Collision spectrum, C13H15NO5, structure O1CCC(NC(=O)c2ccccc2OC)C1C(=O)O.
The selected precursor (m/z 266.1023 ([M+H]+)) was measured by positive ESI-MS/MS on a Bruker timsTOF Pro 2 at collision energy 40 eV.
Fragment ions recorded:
mz=135.045 int=100 C8H7O2+,
mz=105.034 int=2 C7H5O+,
mz=92.026 int=6 C6H4O+,
mz=79.054 int=4 C6H7+,
mz=77.039 int=24 C6H5+
Ion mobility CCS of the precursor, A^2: 155.2
